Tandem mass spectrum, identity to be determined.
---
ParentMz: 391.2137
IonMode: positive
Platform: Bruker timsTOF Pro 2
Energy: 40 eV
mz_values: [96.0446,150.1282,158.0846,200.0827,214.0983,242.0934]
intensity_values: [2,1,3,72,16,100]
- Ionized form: [M+H]+
- Chemical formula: C23H26N4O2
- Identify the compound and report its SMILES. Cc1nc(-c2cccnc2)[nH]c(=O)c1CCC(=O)N(C)c1ccc(C(C)C)cc1
